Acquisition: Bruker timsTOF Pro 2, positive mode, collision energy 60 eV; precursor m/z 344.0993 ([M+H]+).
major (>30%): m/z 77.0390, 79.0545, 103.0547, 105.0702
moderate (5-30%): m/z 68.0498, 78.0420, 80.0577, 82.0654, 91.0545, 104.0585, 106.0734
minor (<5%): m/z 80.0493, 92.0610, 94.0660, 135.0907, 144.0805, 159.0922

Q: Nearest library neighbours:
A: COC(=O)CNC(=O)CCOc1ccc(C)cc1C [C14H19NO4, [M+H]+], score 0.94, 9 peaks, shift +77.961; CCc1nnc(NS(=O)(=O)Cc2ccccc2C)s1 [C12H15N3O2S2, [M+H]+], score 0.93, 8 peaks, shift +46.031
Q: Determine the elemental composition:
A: C15H21NO4S2
Q: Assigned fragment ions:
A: 105.0702 C8H9+, 103.0547 C8H7+, 82.0654 C5H8N+, 79.0545 C6H7+, 77.0390 C6H5+
Q: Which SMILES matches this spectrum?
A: Cc1ccc(S(=O)(=O)N(C2CC2)C2CCS(=O)(=O)C2)c(C)c1
Q: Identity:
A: N-cyclopropyl-N-(1,1-dioxo-1lambda6-thiolan-3-yl)-2,4-dimethylbenzene-1-sulfonamide
